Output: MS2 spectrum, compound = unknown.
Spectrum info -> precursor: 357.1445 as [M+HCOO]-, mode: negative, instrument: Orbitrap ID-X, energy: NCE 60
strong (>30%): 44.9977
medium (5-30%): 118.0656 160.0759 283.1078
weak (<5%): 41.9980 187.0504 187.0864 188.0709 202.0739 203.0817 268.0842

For [M+HCOO]- the neutral molecule weighs 357.1445 - 44.9982 = 312.1463.
18 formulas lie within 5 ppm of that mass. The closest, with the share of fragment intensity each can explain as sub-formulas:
C12H21N6O2P -0.2 ppm, 100%
C11H17FN8O2 +1.4 ppm, 100%
C18H20N2O3 -3.5 ppm, 100%
Tie-break: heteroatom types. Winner C18H20N2O3 (-3.5 ppm, RDBE 10); runner-up C12H21N6O2P needs more element kinds.
Interpretation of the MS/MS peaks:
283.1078 C16H15N2O3-, loss of C3H6O2
203.0817 C11H11N2O2-, loss of C8H10O3
187.0504 C10H7N2O2-, loss of C9H14O3
160.0759 C10H10NO-, loss of C9H11NO4
118.0656 C8H8N-, loss of C11H13NO5
The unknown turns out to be 1-(4-ACETAMIDOPHENYL)-N-[(FURAN-2-YL)METHYL]CYCLOBUTANE-1-CARBOXAMIDE; its formula is C18H20N2O3 and its SMILES is CC(=O)Nc1ccc(C2(C(=O)NCc3ccco3)CCC2)cc1.
